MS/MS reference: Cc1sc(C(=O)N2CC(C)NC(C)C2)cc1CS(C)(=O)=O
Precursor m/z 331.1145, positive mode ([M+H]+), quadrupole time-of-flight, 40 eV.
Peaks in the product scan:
109.012 = 8 "C6H5S+"
110.020 = 49 "C6H6S+"
137.007 = 73 "C7H5OS+"
138.014 = 95 "C7H6OS+"
154.009 = 4
155.017 = 3
195.072 = 9 "C10H13NOS+"
217.000 = 100 "C8H9O3S2+"
235.104 = 2 "C13H17NOS+"
